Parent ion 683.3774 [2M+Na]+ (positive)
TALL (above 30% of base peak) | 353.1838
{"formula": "C19H26N2O3", "fragments": "353.1838 C19H26N2NaO3+", "instrument": "Bruker timsTOF Pro 2", "collision_energy": "40 eV", "ccs": "279.8"}
